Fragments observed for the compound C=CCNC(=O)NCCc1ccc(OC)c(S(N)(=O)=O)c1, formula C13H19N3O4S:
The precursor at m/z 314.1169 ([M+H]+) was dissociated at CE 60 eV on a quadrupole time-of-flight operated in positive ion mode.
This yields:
77.0389 100 C6H5+
79.0545 16 C6H7+
89.0391 15 C7H5+
90.0468 13 C7H6+
91.0549 77 C7H7+
102.0465 8 C8H6+
103.0549 74 C8H7+
104.0497 16
105.0704 19 C8H9+
115.0549 9 C9H7+
117.0573 20
118.0418 17
118.0662 16 C8H8N+
119.0496 22 C8H7O+
119.0749 9
121.0667 8
132.0458 18
133.0540 7
134.0608 10
134.0717 11
Ion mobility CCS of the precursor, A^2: 162.2
